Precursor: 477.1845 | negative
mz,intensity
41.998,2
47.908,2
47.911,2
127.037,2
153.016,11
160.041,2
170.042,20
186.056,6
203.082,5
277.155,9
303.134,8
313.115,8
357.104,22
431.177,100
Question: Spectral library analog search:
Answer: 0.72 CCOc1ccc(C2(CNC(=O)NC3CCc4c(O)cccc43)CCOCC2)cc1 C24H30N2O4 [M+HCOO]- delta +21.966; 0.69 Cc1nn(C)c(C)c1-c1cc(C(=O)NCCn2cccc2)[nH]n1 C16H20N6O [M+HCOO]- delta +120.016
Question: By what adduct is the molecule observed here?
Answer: [M+HCOO]-
Question: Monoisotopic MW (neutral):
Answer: 432.1861
Question: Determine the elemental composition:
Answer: C23H26F2N2O4
Question: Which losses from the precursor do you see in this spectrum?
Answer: CH2O2 (formic acid from the adduct) to 431.177
Question: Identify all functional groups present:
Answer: ester; amide; benzene ring; aryl fluoride
Question: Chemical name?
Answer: dapt
Question: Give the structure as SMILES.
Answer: CC(C)(C)OC(=O)C(NC(=O)C(C)NC(=O)Cc1cc(F)cc(F)c1)c1ccccc1
Question: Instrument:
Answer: Orbitrap ID-X
Question: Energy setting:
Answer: 20% (normalized)
